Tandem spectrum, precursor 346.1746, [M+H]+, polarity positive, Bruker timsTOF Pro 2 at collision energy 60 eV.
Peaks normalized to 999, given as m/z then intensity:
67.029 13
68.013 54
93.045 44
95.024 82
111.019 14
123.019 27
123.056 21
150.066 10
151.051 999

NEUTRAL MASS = 345.1664
FRAGMENTS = 151.051 C7H7N2O2+, 95.024 C4H3N2O+, 93.045 C5H5N2+
FORMULA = C16H22F3N3O2
RDBE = 6
GROUPS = amide; pyrazole; trifluoromethyl
NAME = N-cyclohexyl-N-(3,3,3-trifluoropropyl)-5H,6H,7H-pyrazolo[3,2-b][1,3]oxazine-2-carboxamide
SMILES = O=C(c1cc2n(n1)CCCO2)N(CCC(F)(F)F)C1CCCCC1
